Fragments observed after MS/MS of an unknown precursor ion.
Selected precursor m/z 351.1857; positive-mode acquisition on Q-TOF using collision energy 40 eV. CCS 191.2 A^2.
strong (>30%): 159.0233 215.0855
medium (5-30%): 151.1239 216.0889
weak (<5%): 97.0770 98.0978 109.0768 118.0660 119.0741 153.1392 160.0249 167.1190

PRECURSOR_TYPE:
[M+H]+
Deduce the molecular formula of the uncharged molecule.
C17H26N4O2S
What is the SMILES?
c1ccc(C(N)CNS(=O)(=O)c2c(C)nn(CC(C)C)c2C)cc1
